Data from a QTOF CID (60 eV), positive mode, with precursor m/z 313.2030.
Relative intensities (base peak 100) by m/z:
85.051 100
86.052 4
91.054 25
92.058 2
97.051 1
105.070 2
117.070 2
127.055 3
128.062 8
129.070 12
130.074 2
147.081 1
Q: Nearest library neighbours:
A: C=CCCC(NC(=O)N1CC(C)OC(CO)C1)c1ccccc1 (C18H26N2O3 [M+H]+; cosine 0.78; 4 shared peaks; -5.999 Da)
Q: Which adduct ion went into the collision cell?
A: [M+H]+
Q: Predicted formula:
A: C18H24N4O
Q: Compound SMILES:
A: O=C(CCCc1ccccc1)Nc1ncn(C2CCCCC2)n1
